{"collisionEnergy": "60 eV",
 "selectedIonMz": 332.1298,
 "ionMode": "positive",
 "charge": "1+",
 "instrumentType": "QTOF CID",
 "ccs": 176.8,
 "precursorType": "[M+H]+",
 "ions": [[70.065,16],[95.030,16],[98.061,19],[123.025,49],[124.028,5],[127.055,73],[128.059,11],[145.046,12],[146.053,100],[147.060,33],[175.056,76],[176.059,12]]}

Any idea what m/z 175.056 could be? C11H8FO+. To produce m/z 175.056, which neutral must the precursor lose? C7H11NO3. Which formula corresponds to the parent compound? C18H18FNO4. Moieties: carboxylic acid; amide; benzene ring; pyrrolidine; furan; aryl fluoride. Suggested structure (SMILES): O=C(O)C1CCN(C(=O)CCc2ccc(-c3ccccc3F)o2)C1.
